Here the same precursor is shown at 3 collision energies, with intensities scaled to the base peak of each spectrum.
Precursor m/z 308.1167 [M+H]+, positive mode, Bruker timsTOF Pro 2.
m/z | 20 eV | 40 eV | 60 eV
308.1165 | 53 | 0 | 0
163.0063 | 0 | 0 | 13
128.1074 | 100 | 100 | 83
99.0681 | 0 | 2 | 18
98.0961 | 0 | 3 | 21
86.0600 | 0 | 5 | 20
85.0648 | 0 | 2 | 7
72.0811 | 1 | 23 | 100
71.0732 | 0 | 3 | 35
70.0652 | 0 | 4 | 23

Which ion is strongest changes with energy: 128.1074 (C7H14NO+) at the low end, 72.0811 (C4H10N+) at the high end.
FRAGMENTS: 163.0063 C8H4ClN2+, 128.1074 C7H14NO+, 99.0681 C5H9NO+, 98.0961 C6H12N+, 86.0600 C4H8NO+, 72.0811 C4H10N+, 71.0732 C4H9N+, 70.0652 C4H8N+
FORMULA: C15H18ClN3O2
SMILES: CC1COCCN(Cc2nc3ccc(Cl)cc3c(=O)[nH]2)C1
